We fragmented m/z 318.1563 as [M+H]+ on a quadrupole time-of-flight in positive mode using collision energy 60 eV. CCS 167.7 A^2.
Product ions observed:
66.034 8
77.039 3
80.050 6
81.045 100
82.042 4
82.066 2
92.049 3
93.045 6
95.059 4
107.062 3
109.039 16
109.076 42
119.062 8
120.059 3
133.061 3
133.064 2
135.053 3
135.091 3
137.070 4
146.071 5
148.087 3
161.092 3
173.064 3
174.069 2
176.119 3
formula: C15H19N5O3
smiles: CCn1cc(C2OCCC2NC(=O)c2cc(C)nc(O)n2)cn1
